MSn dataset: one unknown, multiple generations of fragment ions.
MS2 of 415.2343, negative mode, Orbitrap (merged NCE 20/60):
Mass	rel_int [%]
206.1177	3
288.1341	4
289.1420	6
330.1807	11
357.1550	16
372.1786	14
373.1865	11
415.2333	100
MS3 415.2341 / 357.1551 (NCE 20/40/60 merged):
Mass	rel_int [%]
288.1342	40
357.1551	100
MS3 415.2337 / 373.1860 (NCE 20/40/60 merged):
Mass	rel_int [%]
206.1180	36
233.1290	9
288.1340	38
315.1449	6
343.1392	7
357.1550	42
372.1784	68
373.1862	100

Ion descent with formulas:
C22H31N4O4-, minus C4H10 gives C18H21N4O4-
C22H31N4O4-, minus C3H6 gives C19H25N4O4-
{"adduct": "[M-H]-", "formula": "C22H32N4O4", "class": "Imidazopyrimidines / Purines and purine derivatives", "smiles": "CCCn1c(=O)c2[nH]c(C34CCC(CCC(=O)O)(CC3)CC4)nc2n(CCC)c1=O", "name": "Tonapofylline"}
